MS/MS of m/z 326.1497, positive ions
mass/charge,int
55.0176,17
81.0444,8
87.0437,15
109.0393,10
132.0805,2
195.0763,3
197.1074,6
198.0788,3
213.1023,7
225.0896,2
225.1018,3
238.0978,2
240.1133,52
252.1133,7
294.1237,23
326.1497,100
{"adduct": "[M+H]+", "formula": "C18H19N3O3", "groups": "ester; methoxy; benzene ring; pyrazole", "smiles": "COC(=O)CCn1ccn2nc(-c3ccc(C)c(C)c3)cc2c1=O", "instrument": "Orbitrap ID-X", "collision_energy": "NCE 20/45/60 merged"}
